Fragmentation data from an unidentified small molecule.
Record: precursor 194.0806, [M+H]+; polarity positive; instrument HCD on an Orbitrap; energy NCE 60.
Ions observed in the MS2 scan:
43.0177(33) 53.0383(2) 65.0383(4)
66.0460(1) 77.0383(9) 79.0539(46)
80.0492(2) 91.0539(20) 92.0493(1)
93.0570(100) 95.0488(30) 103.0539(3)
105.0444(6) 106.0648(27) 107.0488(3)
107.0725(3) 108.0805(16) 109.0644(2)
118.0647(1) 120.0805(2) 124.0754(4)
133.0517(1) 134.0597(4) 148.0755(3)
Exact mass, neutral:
193.0739
Assign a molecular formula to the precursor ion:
C10H12NO3+
Determine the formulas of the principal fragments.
93.0570 C6H7N+; 79.0539 C6H7+; 43.0177 C2H3O+
Characteristic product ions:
77.0383 = phenyl
Neutral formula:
C10H11NO3
Degree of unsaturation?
6
Functional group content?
carboxylic acid; amide; benzene ring
Please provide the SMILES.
O=C(C)Nc1cc(C(=O)O)ccc1C
What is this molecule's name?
3-acetamido-4-methylbenzoic acid
